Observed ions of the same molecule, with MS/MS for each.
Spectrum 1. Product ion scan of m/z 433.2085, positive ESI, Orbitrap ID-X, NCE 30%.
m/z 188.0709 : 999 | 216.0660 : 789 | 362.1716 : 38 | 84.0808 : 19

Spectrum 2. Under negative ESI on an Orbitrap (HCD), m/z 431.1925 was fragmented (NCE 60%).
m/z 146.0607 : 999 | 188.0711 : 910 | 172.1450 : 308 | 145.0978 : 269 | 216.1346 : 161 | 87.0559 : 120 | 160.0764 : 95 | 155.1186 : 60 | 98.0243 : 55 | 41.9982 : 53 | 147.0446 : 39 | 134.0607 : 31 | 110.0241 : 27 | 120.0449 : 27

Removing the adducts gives 432.2012 from 433.2085 as [M+H]+; 432.1998 from 431.1925 as [M-H]-.
MolecularFormula: C21H28N4O6. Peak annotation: from the [M+H]+ precursor, 362.1716 C18H24N3O5+; 216.0660 C12H10NO3+; 188.0709 C11H10NO2+. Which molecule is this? D-Ala-Lys-AMCA. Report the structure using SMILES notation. Cc1c(CC(=O)NCCCCC(NC(=O)C(C)N)C(=O)O)c(=O)oc2cc(N)ccc12.
